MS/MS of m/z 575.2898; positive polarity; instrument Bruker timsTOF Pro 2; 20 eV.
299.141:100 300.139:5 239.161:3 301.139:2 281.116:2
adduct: [2M+Na]+
neutral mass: 276.1508
formula: C12H24N2O3S
